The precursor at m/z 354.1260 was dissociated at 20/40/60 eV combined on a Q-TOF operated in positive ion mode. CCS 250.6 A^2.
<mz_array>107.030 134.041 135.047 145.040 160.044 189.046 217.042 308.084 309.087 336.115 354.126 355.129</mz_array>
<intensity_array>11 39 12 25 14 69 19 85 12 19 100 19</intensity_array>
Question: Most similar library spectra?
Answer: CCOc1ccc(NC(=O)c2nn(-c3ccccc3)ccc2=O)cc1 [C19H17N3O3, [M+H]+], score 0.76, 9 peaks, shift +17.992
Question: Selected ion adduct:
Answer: [M+H]+
Question: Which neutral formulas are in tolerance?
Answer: C9H23ClF2N5O3P (-2.2 ppm), C11H18ClF2N7O2 (+2.5 ppm), C19H16FN3O3 (+3.3 ppm), C12H24F4NO2PS (-4.0 ppm), C12H19N9S2 (-5.0 ppm); 82 CHNOPSFCl formulas within 10 ppm
Question: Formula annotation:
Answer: C19H16FN3O3
Question: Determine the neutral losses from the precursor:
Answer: H2O (water) to 336.115; C2H6O (ethanol) to 308.084
Question: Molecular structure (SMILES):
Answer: CCOc1ccccc1NC(=O)c1nn(-c2ccc(F)cc2)ccc1=O
